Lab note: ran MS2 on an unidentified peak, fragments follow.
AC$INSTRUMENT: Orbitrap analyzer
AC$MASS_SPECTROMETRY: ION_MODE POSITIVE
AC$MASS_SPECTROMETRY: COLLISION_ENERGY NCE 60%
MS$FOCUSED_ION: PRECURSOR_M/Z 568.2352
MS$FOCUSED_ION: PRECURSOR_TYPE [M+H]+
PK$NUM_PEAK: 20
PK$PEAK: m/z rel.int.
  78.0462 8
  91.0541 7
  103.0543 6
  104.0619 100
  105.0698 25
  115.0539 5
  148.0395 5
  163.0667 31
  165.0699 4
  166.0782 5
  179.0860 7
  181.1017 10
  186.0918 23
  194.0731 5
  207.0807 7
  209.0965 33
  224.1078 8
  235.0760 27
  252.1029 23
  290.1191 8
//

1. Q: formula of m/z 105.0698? C8H9+
2. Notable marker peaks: 91.0541 = benzyl/tropylium
3. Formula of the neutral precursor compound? C32H30FN5O4
4. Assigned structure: N#Cc1ccc(N2CCN(Cc3ccc(COc4cccc5c4CN(C4CCC(=O)NC4=O)C5=O)cc3)CC2)c(F)c1
5. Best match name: Mezigdomide
